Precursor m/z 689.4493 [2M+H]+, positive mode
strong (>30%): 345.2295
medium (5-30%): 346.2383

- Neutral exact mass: 344.2212
- Molecular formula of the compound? C19H28N4O2
- Top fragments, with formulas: 345.2295 C19H29N4O2+
- Instrument: Bruker timsTOF Pro 2
- Collision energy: 20 eV
- Collision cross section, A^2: 274.5
